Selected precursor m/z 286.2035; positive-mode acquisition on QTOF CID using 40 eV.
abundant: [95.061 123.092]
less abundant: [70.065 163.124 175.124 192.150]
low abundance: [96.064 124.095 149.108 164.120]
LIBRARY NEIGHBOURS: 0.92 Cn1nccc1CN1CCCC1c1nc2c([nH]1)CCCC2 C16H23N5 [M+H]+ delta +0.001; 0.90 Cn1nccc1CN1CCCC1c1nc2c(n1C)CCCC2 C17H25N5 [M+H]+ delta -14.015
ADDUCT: [M+H]+
FORMULA: C16H23N5
PRECURSOR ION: C16H24N5+
GROUPS: tertiary amine; pyrrolidine; imidazole; pyrazole
SMILES: Cc1n[nH]cc1CN1CCCC1c1nc2c([nH]1)CCCC2
